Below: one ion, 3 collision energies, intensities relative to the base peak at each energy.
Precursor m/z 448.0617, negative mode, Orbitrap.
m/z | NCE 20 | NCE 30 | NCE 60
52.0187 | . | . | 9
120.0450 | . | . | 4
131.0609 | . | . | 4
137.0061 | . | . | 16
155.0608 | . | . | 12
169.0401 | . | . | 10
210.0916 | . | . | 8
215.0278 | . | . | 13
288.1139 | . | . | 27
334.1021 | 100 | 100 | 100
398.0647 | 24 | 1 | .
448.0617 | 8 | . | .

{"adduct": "[M-H]-", "fragments": "398.0647 C19H16N3O3S2-; 334.1021 C19H16N3OS-; 288.1139 C18H14N3O-; 155.0608 C10H7N2-", "formula": "C20H17F2N3O3S2", "smiles": "Cc1ccc(-n2nc3c(c2NC(=O)c2ccccc2S(=O)(=O)C(F)F)CSC3)cc1"}
